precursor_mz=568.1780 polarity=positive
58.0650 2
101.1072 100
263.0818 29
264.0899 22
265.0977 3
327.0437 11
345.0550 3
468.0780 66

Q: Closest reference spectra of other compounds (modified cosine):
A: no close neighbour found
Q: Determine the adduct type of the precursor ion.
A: [M+H]+
Q: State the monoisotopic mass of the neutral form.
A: 567.1707
Q: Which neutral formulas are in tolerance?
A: C28H30ClN5O4S (0.0 ppm), C18H35Cl2N5O11 (-0.5 ppm), C23H33ClF3N5O2S2 (-1.6 ppm), C22H34NO14P (-1.7 ppm), C31H23F2N5O4 (-1.9 ppm); 296 CHNOPSFCl formulas within 5 ppm
Q: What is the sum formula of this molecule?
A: C28H30ClN5O4S
Q: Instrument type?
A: Orbitrap ID-X
Q: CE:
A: NCE 30
